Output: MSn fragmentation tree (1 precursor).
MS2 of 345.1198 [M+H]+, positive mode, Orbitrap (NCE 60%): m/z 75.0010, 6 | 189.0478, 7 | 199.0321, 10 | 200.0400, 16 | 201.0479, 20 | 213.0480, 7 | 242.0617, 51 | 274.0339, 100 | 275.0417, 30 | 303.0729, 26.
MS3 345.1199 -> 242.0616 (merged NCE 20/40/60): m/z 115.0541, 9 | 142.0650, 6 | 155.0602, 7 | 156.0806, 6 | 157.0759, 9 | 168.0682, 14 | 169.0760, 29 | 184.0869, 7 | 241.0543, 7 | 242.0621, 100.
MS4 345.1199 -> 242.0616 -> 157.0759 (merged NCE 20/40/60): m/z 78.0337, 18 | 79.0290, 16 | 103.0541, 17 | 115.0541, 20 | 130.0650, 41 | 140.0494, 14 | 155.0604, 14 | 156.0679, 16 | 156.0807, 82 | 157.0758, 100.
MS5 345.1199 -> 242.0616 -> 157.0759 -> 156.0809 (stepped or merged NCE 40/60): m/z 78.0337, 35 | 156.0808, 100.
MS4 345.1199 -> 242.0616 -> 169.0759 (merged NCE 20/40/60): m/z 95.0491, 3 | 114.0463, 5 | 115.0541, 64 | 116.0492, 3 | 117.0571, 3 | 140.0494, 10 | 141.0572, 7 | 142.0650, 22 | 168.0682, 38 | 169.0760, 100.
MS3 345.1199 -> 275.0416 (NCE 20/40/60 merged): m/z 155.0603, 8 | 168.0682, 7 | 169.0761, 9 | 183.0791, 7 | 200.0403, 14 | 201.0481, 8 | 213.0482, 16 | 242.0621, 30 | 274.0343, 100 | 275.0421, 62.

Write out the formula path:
C17H21N4S2+ -(C5H11S)-> C12H10N4S+
C17H21N4S2+ -(C5H10)-> C12H11N4S2+
Question: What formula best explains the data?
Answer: C17H20N4S2
Question: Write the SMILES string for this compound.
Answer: CCn1c(SC(C)C)nnc1-c1cc(-c2ccccc2)sc1N
